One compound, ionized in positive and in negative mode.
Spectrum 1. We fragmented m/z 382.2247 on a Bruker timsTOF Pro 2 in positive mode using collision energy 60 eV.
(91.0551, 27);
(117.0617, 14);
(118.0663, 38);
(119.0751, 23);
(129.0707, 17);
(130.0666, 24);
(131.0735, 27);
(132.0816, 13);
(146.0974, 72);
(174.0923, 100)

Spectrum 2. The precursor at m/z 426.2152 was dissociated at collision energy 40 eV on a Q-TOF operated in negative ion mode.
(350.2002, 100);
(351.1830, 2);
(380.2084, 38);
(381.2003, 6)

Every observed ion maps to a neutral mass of 381.2174 from 382.2247 as [M+H]+; 381.2170 from 426.2152 as [M+HCOO]-.
Proposed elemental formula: C21H27N5O2. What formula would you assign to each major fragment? from the [M+HCOO]- precursor, 380.2084 C21H26N5O2-, 350.2002 C20H24N5O-. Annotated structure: c1nc(NCc2cccc(N3CCCC3=O)c2)cc(N2CCCC(CO)C2)n1.
